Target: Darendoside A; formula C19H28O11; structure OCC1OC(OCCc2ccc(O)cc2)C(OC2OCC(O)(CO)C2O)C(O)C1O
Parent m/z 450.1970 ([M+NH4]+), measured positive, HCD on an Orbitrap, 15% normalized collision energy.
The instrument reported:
large (> 30 %): 115.039 [C5H7O3+] / 133.049 [C5H9O4+] / 145.065 [C10H9O+] / 150.076 / 235.097 [C13H15O4+] | medium (5–30 %): 217.086 [C13H13O3+] / 259.081 [C11H15O7+] / 295.103 [C11H19O9+]
